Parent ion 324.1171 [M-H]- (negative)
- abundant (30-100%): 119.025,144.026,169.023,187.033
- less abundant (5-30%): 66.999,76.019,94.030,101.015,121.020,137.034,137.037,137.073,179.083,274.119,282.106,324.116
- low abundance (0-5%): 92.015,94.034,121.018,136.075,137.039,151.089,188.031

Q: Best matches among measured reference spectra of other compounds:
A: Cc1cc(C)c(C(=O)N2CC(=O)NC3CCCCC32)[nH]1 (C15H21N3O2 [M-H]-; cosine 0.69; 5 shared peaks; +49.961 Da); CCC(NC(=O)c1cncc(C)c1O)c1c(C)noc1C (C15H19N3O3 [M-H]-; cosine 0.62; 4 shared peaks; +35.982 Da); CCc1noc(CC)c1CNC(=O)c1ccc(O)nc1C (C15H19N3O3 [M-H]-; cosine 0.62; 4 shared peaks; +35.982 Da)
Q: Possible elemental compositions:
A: C7H19ClF3N7O2 (+0.9 ppm), C18H19N3OS (-1.6 ppm), C15H17F2N3O3 (+1.8 ppm); 45 CHNOPSFCl formulas within 10 ppm
Q: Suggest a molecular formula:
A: C15H17F2N3O3
Q: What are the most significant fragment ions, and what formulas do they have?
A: 274.119 C14H16N3O3-; 187.033 C7H5F2N2O2-; 169.023 C7H3F2N2O-; 144.026 C6H4F2NO-; 119.025 C6H3N2O-
Q: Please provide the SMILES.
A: O=C1CC2(NC(=O)c3ccc(OC(F)F)nc3)CCCCC2N1
Q: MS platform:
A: Bruker timsTOF Pro 2
Q: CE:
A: 40 eV
Q: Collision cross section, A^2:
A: 174.9
